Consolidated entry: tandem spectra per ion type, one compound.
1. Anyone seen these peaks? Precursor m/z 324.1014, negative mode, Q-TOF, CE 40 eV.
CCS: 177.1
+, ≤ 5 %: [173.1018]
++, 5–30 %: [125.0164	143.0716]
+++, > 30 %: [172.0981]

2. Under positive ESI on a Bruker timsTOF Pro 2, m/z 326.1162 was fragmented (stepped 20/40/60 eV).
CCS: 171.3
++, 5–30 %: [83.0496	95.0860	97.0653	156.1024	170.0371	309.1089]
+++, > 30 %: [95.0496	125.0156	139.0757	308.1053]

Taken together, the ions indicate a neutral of 325.1087 from 324.1014 as [M-H]-, 325.1089 from 326.1162 as [M+H]+.
Formula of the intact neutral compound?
C16H20ClNO4
Main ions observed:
from the [M-H]- precursor, 172.0981 C8H14NO3-, 143.0716 C7H11O3-, 125.0164 C7H6Cl-
Structure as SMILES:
O=C(Cc1ccccc1Cl)NCC(C(=O)O)C1CCOCC1
